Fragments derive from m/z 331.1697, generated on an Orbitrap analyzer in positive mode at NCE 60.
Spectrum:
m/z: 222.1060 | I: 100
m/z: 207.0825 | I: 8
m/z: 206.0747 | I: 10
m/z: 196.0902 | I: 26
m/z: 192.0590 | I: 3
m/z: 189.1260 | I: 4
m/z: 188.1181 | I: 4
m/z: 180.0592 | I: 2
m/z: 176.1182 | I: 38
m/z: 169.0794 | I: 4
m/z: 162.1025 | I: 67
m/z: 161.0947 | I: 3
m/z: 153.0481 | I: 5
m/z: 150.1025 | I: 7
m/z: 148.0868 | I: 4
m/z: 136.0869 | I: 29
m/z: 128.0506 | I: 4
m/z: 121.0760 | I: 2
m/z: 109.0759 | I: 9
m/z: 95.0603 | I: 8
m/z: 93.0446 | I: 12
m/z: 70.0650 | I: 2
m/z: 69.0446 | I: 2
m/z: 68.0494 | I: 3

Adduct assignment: [M+H]+. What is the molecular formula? C16H22N6S. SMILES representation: CCc1cc(N2CCN(c3ccnc(C)n3)CC2)nc(SC)n1.
